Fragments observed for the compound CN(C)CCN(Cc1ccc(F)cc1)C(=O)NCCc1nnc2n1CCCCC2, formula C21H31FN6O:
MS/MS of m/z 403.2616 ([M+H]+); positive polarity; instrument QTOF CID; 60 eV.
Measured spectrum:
mz,intensity,formula
207.125,100,C10H15N4O+
164.119,45,
109.045,36,C7H6F+
122.072,22,
72.081,15,C4H10N+
108.056,8,
109.063,7,
165.077,7,C7H9N4O+
151.111,6,
136.087,5,C7H10N3+
152.070,4,C6H8N4O+
152.088,3,C9H11FN+
151.062,3,C6H7N4O+
CCS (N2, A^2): 191.0
